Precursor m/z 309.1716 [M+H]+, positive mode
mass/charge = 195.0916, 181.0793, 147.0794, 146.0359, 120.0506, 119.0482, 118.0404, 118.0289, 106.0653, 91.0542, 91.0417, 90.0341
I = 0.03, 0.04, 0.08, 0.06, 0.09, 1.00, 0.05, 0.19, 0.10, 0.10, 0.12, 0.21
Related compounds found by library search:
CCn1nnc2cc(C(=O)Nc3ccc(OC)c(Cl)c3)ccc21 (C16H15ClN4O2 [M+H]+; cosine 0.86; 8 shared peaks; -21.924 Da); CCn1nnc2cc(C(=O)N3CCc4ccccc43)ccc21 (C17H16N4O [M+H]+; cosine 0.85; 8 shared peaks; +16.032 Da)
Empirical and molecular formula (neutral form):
C18H20N4O
What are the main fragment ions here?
119.0482 C8H7O+, 106.0653 C7H8N+, 91.0542 C7H7+
What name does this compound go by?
N,1-diethyl-N-(3-methylphenyl)-1H-1,2,3-benzotriazole-5-carboxamide
What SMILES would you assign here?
CCN(C(=O)c1ccc2c(c1)nnn2CC)c1cccc(C)c1
MS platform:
Bruker timsTOF Pro 2
CE:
60 eV
Collision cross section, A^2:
176.6
